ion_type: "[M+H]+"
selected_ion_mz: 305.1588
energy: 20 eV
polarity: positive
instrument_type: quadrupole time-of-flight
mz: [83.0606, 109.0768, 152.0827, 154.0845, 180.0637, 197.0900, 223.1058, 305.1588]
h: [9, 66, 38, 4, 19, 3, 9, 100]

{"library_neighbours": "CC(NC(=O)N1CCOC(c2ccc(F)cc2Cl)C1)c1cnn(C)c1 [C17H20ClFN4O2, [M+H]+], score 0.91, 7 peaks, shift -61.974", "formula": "C13H19F3N4O", "fragments": "180.0637 C7H9F3NO+; 152.0827 C7H10N3O+; 83.0606 C4H7N2+", "groups": "urea; piperidine; pyrazole; trifluoromethyl", "smiles": "FC(F)(F)C1CCN(C(=O)NC(C)c2cnn(C)c2)CC1"}
